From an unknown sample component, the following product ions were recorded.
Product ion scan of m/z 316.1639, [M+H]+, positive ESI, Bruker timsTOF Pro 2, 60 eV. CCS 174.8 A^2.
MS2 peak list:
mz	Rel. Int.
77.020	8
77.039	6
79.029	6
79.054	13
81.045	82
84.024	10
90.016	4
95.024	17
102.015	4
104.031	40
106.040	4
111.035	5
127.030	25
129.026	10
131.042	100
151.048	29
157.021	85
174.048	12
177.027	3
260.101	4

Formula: C15H20F3N3O
Smiles: O=C(NCC1(C2CCC2)CCC1)c1ccnn1CC(F)(F)F
